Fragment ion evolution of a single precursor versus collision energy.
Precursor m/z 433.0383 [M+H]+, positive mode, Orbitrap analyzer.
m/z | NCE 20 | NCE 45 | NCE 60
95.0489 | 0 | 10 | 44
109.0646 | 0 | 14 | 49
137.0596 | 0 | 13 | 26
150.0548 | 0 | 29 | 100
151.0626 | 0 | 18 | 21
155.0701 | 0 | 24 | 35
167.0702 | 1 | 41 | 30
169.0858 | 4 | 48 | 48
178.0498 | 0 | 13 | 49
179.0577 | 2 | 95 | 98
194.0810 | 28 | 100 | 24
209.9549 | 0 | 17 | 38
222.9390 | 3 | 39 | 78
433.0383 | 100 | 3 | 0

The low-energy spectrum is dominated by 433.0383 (C19H18BrN2O5+), the high-energy spectrum by 150.0548 (C8H8NO2+).
{"formula": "C19H17BrN2O5", "smiles": "Brc1ccc2oc(C(=O)NN=Cc3c(OC)cc(OC)cc3OC)cc2c1"}
